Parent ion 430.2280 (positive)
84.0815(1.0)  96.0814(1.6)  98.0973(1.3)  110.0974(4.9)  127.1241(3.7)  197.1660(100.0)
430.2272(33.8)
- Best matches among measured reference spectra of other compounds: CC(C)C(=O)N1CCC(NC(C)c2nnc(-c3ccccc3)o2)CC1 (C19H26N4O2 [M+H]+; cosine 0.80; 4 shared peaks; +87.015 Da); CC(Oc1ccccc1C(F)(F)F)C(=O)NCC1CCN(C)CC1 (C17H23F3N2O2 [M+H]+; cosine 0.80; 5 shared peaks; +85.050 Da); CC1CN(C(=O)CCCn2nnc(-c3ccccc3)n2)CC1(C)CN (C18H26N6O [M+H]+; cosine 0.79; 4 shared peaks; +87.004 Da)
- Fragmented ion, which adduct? [M+H]+
- Which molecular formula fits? C22H31N5O2S
- Top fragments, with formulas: 197.1660 C11H21N2O+; 127.1241 C7H15N2+; 110.0974 C7H12N+
- Functional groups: amide, tertiary amine, benzene ring, piperidine
- Which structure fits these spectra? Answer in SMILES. CCc1ccc(NC(=O)c2nnc(CN3CCCC(CNC(=O)C(C)C)C3)s2)cc1
- Instrument: Bruker timsTOF Pro 2
- CE: 20/40/60 eV combined
- Collision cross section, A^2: 217.2
